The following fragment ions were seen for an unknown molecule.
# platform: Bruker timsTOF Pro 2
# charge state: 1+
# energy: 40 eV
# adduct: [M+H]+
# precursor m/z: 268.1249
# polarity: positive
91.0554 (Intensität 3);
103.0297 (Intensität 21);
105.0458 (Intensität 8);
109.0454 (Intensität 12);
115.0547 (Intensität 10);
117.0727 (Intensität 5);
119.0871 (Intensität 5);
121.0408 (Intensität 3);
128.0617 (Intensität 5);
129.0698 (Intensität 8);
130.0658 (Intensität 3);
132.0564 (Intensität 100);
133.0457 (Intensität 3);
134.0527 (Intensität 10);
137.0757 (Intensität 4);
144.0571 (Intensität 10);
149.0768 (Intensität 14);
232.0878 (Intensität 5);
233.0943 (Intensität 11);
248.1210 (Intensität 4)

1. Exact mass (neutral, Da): 267.1172
2. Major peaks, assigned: 233.0943 C15H11N3+; 149.0768 C10H10F+; 144.0571 C8H6N3+; 134.0527 C9H7F+; 132.0564 C7H6N3+; 115.0547 C9H7+; 109.0454 C7H6F+; 103.0297 C6H3N2+
3. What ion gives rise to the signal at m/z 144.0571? C8H6N3+
4. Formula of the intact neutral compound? C16H14FN3
5. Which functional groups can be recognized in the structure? aniline nitrogen; nitrile; benzene ring; pyridine; aryl fluoride
6. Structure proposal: Cc1cc(F)cc2c1CN(c1ccc(C#N)cn1)CC2
